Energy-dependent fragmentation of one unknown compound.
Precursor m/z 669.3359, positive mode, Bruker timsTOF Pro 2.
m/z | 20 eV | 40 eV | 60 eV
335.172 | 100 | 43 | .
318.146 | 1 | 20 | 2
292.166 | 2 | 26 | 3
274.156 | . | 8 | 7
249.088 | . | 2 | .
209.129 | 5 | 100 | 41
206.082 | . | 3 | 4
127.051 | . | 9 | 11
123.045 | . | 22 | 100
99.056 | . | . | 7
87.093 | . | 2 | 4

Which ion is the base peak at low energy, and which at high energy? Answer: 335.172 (C16H23N4O4+) and 123.045 (C7H7O2+), respectively.
ADDUCT: [2M+H]+
FORMULA: C16H22N4O4
SMILES: Cc1cc(C(=O)N2CCN(C(=O)C3(NC(N)=O)CC3)CC2)c(C)o1
